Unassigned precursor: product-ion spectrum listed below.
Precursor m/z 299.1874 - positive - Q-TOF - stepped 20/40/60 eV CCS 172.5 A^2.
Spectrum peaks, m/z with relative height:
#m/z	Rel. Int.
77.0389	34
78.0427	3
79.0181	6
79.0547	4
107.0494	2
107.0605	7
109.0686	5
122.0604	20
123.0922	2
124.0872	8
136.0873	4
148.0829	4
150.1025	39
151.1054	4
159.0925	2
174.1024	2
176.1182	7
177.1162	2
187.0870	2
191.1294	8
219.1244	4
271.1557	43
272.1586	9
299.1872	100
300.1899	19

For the [M+H]+ case the neutral comes to 299.1874 - 1.0073 = 298.1801 Da.
Only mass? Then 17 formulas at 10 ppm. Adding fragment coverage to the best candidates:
C14H23FN4O2 -1.3 ppm, 61%
C9H24ClFN8 +1.6 ppm, 36%
C17H22N4O +2.6 ppm, 79%
C10H19FN10 +7.7 ppm, 48%
C14H26N4OS -8.7 ppm, 61%
Of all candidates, C17H22N4O explains the product ions best (+2.6 ppm, RDBE 9).
How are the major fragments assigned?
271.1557 C15H19N4O+, loss of ethylene (C2H4)
191.1294 C10H15N4+, loss of C7H8O
150.1025 C8H12N3+, loss of C9H11NO
124.0872 C6H10N3+, loss of C11H13NO
122.0604 C7H8NO+, loss of C10H15N3
107.0605 C6H7N2+, loss of C11H16N2O
77.0389 C6H5+, loss of C11H18N4O
Here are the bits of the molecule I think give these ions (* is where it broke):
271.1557 *C1(C(=O)N2CCN(c3nc(C)cc(C)n3)CC2)CCC1
191.1294 *N1CCN(c2nc(C)cc(C)n2)CC1
124.0872 *N(*)c1nc(C)cc(C)n1
122.0604 *N(*)C(=O)C1(C#C)CCC1
Candidate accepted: C#CC1(C(=O)N2CCN(c3nc(C)cc(C)n3)CC2)CCC1, C17H22N4O.
